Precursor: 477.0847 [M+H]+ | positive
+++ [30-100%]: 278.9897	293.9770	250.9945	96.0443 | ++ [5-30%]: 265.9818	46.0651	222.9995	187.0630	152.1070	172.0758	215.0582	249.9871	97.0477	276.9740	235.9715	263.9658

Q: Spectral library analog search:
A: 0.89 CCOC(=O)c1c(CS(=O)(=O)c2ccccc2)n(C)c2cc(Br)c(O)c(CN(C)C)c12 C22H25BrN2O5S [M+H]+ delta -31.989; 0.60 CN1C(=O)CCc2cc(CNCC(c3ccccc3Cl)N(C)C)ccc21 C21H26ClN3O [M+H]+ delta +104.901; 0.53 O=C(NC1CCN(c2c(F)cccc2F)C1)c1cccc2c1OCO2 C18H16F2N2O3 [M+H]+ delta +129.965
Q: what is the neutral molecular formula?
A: C22H25BrN2O3S
Q: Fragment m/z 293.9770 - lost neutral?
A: C10H17NS
Q: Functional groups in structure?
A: ester; phenol; tertiary amine; thioether; benzene ring; indole; aryl bromide
Q: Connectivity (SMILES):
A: CCOC(=O)c1c(CSc2ccccc2)n(C)c2cc(Br)c(O)c(CN(C)C)c12
Q: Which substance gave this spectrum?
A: Arbidol
Q: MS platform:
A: Orbitrap ID-X
Q: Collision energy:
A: NCE 60%
